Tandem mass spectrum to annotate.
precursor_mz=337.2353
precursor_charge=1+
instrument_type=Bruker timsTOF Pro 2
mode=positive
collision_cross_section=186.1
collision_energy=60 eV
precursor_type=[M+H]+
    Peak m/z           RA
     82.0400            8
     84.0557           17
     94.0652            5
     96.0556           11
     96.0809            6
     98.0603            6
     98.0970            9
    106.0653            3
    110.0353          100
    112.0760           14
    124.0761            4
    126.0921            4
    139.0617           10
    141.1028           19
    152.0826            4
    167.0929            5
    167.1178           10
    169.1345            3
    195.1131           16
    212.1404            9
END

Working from [M+H]+: M = 337.2353 - 1.0073 = 336.2280 Da.
Tolerance 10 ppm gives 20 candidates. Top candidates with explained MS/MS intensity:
C16H28N6O2 +1.9 ppm, 100%
C11H29ClN10 +4.5 ppm, 82%
C20H32O4 -6.1 ppm, 57%
C14H27F3N6 +9.2 ppm, 96%
The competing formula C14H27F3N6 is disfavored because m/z 212.1404, explained by C16H28N6O2 as C10H18N3O2+, is not a subformula ion of it.
The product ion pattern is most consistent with C16H28N6O2 (mass error +1.9 ppm, RDBE 6).
So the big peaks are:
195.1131 C10H15N2O2+, loss of C6H14N4
167.1178 C9H15N2O+, loss of C7H14N4O
141.1028 C7H13N2O+, loss of C9H16N4O
112.0760 C6H10NO+, loss of C10H19N5O
110.0353 C4H4N3O+, loss of C12H25N3O
96.0556 C4H6N3+, loss of C12H23N3O2
84.0557 C3H6N3+, loss of C13H23N3O2
The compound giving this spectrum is 1-[3-({[1-(propan-2-yl)-1H-pyrazol-5-yl]carbamoyl}amino)propyl]piperidine-4-carboxamide, C16H28N6O2, SMILES CC(C)n1nccc1NC(=O)NCCCN1CCC(C(N)=O)CC1.
